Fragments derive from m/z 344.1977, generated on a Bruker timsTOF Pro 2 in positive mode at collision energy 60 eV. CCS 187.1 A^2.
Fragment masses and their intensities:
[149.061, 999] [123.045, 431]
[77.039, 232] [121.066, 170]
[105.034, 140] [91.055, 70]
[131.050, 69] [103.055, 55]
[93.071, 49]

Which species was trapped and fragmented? [M+H]+. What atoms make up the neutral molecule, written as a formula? C19H25N3O3. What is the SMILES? O1CCOc2cc(CNC3CCOC3c3ccnn3C(C)C)ccc21.
